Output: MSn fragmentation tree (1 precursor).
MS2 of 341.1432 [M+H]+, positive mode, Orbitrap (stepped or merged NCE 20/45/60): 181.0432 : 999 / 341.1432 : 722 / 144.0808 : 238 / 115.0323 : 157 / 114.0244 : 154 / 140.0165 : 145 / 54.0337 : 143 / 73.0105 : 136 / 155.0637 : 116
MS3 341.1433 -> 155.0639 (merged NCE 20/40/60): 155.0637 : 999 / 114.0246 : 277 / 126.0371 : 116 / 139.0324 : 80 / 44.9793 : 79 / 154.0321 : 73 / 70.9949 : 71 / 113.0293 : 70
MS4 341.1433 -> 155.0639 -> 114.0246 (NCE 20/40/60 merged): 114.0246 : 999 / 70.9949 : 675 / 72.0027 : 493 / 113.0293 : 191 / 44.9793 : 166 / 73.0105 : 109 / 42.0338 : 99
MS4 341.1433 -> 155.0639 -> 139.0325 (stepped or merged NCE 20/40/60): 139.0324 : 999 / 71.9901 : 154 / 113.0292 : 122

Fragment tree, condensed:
C18H21N4OS+ -(C11H10N2O)-> C7H11N2S+ -(C3H5)-> C4H6N2S+
C18H21N4OS+ -(C11H10N2O)-> C7H11N2S+ -(CH4)-> C6H7N2S+
FORMULA	C18H20N4OS
CLASS	Indoles
SMILES	Cc1nc(NC2CC2)sc1C(=O)NCCc1c[nH]c2ccccc12
NAME	2-(cyclopropylamino)-N-[2-(1H-indol-3-yl)ethyl]-4-methyl-1,3-thiazole-5-carboxamide
